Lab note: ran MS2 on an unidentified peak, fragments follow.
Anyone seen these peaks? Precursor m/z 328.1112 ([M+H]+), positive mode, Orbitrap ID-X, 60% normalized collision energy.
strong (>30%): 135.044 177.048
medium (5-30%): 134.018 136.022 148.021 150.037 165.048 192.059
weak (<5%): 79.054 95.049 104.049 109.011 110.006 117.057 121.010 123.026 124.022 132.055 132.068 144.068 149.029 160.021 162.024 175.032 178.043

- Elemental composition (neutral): C17H17N3O2S
- Best-matching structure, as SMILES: COc1ccccc1C(=O)NCc1cc(-c2cccs2)nn1C
